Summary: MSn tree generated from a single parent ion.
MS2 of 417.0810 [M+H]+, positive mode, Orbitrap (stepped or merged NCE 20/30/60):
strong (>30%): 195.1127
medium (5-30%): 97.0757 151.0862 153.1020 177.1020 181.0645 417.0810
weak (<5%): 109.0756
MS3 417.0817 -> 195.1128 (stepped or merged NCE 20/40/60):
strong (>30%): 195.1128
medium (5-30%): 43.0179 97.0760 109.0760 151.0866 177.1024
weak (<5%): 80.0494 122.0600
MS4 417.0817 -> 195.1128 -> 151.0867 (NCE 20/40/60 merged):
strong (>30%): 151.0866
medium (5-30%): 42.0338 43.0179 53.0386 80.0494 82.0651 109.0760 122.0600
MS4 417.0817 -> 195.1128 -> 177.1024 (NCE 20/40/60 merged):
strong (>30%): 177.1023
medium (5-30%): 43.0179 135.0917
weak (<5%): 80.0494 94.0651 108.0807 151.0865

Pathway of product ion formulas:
C20H22BrN2O3+ -(C10H7BrO)-> C10H15N2O2+ -(C2H4O)-> C8H11N2O+
C20H22BrN2O3+ -(C10H7BrO)-> C10H15N2O2+ -(H2O)-> C10H13N2O+
Question: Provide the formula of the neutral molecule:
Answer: C20H21BrN2O3
Question: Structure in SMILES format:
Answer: CC(=O)c1c(C)nn(CC(O)COc2ccc3cc(Br)ccc3c2)c1C
